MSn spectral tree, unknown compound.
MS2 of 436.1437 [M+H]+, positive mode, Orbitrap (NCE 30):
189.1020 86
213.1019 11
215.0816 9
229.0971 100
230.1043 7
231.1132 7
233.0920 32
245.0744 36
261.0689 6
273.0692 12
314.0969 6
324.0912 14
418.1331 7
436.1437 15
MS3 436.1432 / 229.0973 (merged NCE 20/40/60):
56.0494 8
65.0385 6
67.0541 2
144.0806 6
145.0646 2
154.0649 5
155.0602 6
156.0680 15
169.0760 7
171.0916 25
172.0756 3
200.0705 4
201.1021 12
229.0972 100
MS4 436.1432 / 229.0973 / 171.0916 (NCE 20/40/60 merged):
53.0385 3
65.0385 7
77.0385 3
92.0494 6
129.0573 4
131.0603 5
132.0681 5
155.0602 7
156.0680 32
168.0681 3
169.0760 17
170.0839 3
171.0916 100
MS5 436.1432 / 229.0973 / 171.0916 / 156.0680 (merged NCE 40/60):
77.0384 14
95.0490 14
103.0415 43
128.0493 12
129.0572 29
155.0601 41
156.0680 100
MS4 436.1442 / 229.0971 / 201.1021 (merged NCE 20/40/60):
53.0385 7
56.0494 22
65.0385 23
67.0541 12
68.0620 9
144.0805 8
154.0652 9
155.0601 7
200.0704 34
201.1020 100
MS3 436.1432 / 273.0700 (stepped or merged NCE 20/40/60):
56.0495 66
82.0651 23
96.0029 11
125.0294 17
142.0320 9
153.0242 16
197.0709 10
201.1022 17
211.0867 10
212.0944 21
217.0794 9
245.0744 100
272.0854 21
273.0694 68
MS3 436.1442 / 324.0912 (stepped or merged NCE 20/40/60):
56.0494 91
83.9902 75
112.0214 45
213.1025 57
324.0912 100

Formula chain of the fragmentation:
C22H22N5O3S+, minus C9H9N3OS gives C13H13N2O2+, minus C2H2O2 gives C11H11N2+, minus CH3 gives C10H8N2+
C22H22N5O3S+, minus C9H9N3OS gives C13H13N2O2+, minus CO gives C12H13N2O+
C22H22N5O3S+, minus C6H8O2 gives C16H14N5OS+
What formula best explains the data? C22H21N5O3S
Propose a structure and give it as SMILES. S(CC(=O)c1c(C)n(C)n(-c2ccccc2)c1=O)c1n[nH]c(COc2ccccc2)n1
